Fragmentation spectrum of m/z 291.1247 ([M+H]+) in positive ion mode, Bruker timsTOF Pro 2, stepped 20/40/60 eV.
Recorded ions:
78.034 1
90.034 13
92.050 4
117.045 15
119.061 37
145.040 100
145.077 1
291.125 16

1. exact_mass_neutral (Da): 290.1168
2. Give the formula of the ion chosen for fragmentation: C17H15N4O+
3. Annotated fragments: 145.040 C8H5N2O+, 119.061 C7H7N2+, 117.045 C7H5N2+
4. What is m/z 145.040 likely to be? C8H5N2O+
5. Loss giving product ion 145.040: C9H10N2
6. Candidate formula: C17H14N4O
7. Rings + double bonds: 13
8. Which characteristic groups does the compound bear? amide; benzene ring; pyridine; indole; pyrazole
9. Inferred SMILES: Cn1ccc2ccc(NC(=O)c3cnn4ccccc34)cc21
10. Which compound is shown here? N-(1-methyl-1H-indol-6-yl)pyrazolo[1,5-a]pyridine-3-carboxamide
